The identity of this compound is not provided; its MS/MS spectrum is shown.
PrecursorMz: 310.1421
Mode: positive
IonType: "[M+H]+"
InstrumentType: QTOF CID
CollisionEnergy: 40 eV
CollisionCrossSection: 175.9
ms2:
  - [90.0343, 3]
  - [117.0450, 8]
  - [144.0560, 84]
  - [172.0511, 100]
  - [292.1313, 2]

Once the [M+H]+ adduct is accounted for, M = 310.1421 - 1.0073 = 309.1348 Da.
With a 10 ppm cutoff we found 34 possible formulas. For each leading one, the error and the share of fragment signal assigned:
C12H16FN7O2 -0.4 ppm, 100%
C13H20N5O2P -2.1 ppm, 100%
C15H15N7O +3.3 ppm, 100%
Coverage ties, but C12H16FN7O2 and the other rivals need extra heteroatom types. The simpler C15H15N7O is right (+3.3 ppm; RDBE 12).
What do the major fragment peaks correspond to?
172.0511 C9H6N3O+, loss of C6H10N4
144.0560 C8H6N3+, loss of C7H10N4O
90.0343 C6H4N+, loss of C9H12N6O
Matched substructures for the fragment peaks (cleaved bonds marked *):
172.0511 *C(=O)c1cccc(-c2ncn[nH]2)c1
144.0560 *c1cccc(-c2ncn[nH]2)c1
Correct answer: O=C(Nc1nnc2n1CCCC2)c1cccc(-c2ncn[nH]2)c1 with formula C15H15N7O
